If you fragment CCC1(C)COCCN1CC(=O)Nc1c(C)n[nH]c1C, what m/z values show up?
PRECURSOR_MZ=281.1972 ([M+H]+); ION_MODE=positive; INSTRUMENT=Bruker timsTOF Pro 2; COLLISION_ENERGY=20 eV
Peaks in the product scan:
72.045 = 2.5, 74.061 = 2.5, 110.071 = 2.1, 112.087 = 13.6, 124.088 = 14.7, 139.087 = 2.0, 142.123 = 11.2, 195.125 = 55.3, 213.135 = 31.2, 281.198 = 100.0
Ion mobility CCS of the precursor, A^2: 166.8
